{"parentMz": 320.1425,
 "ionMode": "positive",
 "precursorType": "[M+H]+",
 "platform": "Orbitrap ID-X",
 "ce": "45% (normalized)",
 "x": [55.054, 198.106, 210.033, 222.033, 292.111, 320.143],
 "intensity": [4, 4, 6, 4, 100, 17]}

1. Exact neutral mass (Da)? 319.1354
2. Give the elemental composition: C16H21N3O2S
3. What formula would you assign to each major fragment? 292.111 C14H18N3O2S+; 222.033 C9H8N3O2S+; 55.054 C4H7+
4. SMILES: CCOC(=O)c1sc2ncnc(N3CCCC(C)C3)c2c1C
